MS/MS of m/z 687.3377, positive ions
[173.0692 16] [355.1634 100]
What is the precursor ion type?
[2M+Na]+
Exact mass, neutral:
332.1736
Neutral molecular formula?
C18H24N2O4
Fragment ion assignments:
355.1634 C18H24N2NaO4+; 173.0692 C8H10N2NaO+
What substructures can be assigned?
carboxylic acid, amide, benzene ring
Identify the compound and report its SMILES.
CNC(=O)c1ccccc1NC(=O)CC1(CC(=O)O)CCCCC1
Which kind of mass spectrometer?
Bruker timsTOF Pro 2
CE:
20/40/60 eV combined
CCS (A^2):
257.5
